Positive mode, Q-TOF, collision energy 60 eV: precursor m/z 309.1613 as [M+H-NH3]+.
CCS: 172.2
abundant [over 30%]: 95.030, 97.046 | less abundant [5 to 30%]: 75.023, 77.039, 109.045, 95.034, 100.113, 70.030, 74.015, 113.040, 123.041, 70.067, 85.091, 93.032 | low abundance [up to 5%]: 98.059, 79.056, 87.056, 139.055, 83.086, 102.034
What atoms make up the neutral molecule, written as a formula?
C16H24FN3O3
Major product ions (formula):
109.045 C7H6F+; 100.113 C6H14N+; 97.046 C6H6F+; 95.030 C6H4F+; 77.039 C6H5+; 75.023 C6H3+; 74.015 C6H2+; 70.030 C3H4NO+
Structure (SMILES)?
CC(NC(N)=O)C(=O)NC(COc1ccccc1F)C(C)(C)C
